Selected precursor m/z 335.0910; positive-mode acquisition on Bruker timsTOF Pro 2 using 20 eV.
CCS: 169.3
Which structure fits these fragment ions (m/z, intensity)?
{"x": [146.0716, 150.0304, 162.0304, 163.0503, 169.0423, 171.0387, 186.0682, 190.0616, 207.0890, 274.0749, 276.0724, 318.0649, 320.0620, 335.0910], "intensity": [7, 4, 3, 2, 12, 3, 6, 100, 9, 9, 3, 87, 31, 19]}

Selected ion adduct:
[M+H]+
State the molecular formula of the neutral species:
C15H15ClN4O3
SMILES:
CC(CNC(=O)c1nccnc1C(N)=O)Oc1ccc(Cl)cc1
